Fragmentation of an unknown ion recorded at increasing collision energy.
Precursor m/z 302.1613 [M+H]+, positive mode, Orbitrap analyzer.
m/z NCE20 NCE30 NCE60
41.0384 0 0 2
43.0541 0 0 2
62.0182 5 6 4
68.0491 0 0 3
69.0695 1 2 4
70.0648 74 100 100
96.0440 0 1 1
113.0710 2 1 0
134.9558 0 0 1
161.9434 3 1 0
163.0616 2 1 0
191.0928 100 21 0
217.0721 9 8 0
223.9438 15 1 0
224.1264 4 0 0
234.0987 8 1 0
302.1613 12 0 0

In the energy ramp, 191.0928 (C9H11N4O+) starts as the base peak and 70.0648 (C4H8N+) ends as it.
{"fragments": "191.0928 C9H11N4O+, 70.0648 C4H8N+", "formula": "C15H19N5O2", "smiles": "N#Cc1nccnc1OC1CCN(C(=O)NC2CCCC2)C1"}
